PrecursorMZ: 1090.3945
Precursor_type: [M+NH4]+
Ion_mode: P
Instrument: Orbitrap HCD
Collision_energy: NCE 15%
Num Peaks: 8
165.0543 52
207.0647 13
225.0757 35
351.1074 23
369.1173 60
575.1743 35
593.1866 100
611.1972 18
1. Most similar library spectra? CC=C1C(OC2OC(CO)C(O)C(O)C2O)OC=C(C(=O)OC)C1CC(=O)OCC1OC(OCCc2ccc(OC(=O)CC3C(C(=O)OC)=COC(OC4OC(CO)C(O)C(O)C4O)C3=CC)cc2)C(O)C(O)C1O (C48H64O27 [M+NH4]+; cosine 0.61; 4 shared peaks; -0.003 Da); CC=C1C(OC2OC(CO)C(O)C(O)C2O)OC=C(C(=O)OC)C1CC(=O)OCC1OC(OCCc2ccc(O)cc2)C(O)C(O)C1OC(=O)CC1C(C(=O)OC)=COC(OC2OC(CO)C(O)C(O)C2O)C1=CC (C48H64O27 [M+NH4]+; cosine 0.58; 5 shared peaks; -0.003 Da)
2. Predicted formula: C48H64O27
3. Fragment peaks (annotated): 593.1866 C28H33O14+, 369.1173 C17H21O9+, 165.0543 C9H9O3+
4. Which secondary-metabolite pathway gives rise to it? Terpenoids > Monoterpenoids
5. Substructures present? ester, phenol, alcohol, methoxy, glycoside, benzene ring
6. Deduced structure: COC(=O)C1=COC(OC2OC(CO)C(O)C(O)C2O)C(=CC)C1CC(=O)OC1C(OCCc2ccc(O)cc2)OC(COC(=O)CC2C(C(=O)OC)=COC(OC3OC(CO)C(O)C(O)C3O)C2=CC)C(O)C1O
7. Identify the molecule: Oleonuezhenide
8. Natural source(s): Ligustrum lucidum, Ligustrum japonicum, Ligustrum obtusifolium
